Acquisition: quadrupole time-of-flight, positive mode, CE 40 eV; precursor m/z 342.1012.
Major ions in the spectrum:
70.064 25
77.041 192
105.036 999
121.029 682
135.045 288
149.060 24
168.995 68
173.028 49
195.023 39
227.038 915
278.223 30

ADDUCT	[M+H]+
NEUTRAL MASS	341.0933
PRECURSOR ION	C15H20NO6S+
FRAGMENTS	227.038 C10H11O4S+; 168.995 C7H5O3S+
DIAGNOSTIC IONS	70.064 = pyrrolinium (proline/pyrrolidine immonium)
FORMULA	C15H19NO6S
RDBE	7
GROUPS	carboxylic acid; amide; methoxy; benzene ring; pyrrolidine
SMILES	COCCS(=O)(=O)c1ccc(C(=O)N2CCCC2C(=O)O)cc1
